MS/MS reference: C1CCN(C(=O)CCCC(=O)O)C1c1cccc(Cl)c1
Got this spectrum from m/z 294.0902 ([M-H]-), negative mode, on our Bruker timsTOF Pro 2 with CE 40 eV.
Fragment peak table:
Dominant (>30%): 69.0352 [C4H5O-],110.0613 [C6H8NO-],194.0376 [C10H9ClNO-]
Intermediate (5-30%): 71.0140 [C3H3O2-],85.0668,111.0010 [C6H4Cl-],112.0767 [C6H10NO-],113.0233 [C5H5O3-],138.0923 [C8H12NO-],150.9948 [C8H4ClO-],152.0267 [C8H7ClN-],153.0113,158.0600 [C10H8NO-],178.0418 [C10H9ClN-],179.0155,180.0585 [C10H11ClN-],186.0917 [C12H12NO-],222.0687 [C12H13ClNO-]
Minor (<5%): 92.0508 [C6H6N-],116.0504 [C8H6N-]
CCS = 172.3
